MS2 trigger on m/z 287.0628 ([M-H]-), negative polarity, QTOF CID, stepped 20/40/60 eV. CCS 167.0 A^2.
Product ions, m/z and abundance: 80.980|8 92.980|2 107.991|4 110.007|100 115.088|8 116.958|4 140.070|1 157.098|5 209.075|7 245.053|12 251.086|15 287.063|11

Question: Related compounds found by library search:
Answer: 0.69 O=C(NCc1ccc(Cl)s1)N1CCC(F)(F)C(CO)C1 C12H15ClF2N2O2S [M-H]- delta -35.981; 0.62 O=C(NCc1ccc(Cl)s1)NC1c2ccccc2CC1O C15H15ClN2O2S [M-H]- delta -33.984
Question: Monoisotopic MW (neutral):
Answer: 288.0699
Question: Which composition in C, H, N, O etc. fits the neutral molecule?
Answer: C12H17ClN2O2S
Question: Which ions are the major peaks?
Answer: 251.086 C12H15N2O2S-; 245.053 C10H14ClN2OS-; 209.075 C10H13N2OS-; 157.098 C7H13N2O2-; 115.088 C5H11N2O-; 110.007 C5H4NS-; 107.991 C5H2NS-; 80.980 C4HS-
Question: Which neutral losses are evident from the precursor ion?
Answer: ClH (hydrogen chloride) to 251.086; C2H2O (ketene) to 245.053
Question: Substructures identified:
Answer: amide; thiophene; aryl chloride
Question: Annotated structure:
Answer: C(NC(=O)C(NC(C)=O)C(C)C)c1ccc(Cl)s1
